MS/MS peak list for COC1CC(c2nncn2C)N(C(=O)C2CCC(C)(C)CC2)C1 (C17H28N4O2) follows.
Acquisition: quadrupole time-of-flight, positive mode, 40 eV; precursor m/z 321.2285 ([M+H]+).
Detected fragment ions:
|m/z|relative abundance|
|---|---|
|84.056|1.000|
|100.076|0.696|
|111.117|0.140|
|183.125|0.075|
|68.050|0.071|
|321.229|0.051|
|69.070|0.029|
